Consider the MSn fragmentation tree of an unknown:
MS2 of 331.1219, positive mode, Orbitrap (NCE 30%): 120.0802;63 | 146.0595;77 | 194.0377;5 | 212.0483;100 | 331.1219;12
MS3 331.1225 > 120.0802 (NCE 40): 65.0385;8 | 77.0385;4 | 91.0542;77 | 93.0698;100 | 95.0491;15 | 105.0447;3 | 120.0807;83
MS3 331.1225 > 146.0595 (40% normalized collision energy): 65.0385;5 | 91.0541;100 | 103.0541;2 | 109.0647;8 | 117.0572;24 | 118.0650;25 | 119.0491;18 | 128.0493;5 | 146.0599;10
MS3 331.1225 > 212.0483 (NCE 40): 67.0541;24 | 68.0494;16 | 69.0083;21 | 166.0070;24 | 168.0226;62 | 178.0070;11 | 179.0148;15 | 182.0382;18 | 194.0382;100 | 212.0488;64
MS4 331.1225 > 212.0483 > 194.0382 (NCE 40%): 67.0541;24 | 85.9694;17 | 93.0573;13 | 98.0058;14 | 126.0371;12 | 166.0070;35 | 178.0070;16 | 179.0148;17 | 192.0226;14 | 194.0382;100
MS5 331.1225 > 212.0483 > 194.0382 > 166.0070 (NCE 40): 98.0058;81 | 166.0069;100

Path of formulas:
C16H19N4O2S+ -(C8H9N3O2S)-> C8H10N+
C16H19N4O2S+ -(C7H11N3OS)-> C9H8NO+
C16H19N4O2S+ -(C8H9N)-> C8H10N3O2S+ -(H2O)-> C8H8N3OS+ -(C2H4)-> C6H4N3OS+
ADDUCT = [M+H]+
FORMULA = C16H18N4O2S
SMILES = O=C(Nc1nnc(C2CCOCC2)s1)N1Cc2ccccc2C1
